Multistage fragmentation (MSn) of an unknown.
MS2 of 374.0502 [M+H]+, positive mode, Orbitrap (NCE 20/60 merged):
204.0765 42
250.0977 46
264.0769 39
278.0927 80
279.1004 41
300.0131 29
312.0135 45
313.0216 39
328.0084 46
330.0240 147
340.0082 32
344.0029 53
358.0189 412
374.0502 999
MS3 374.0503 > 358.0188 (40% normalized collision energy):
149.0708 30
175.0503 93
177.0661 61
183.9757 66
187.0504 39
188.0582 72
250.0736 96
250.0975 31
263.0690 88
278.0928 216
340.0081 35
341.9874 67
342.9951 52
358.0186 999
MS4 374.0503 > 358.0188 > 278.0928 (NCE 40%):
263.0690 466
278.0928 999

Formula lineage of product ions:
C17H17BrN3O2+ -(CH4)-> C16H13BrN3O2+ -(BrH)-> C16H12N3O2+
1. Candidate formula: C17H16BrN3O2
2. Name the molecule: EBE-A22
3. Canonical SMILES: COc1cc2ncnc(N(C)c3cccc(Br)c3)c2cc1OC
